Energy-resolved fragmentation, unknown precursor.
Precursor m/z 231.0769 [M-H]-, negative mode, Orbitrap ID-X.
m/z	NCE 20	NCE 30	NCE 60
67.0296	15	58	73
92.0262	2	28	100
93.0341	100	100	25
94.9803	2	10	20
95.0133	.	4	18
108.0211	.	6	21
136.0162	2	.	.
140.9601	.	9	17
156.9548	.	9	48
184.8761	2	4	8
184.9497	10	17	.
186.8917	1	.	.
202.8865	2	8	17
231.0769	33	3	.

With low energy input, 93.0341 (C6H5O-) is the prominent product ion; with high energy input, 92.0262 (C6H4O-) is.
Question: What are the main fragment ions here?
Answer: 108.0211 C6H4O2-, 93.0341 C6H5O-, 92.0262 C6H4O-, 67.0296 C3H3N2-
Question: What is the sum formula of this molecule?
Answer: C12H12N2O3
Question: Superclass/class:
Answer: Benzene and substituted derivatives / Benzoic acids and derivatives
Question: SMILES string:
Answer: C(Cn1ccnc1)Oc1ccc(C(=O)O)cc1
Question: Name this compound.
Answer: Dazoxiben
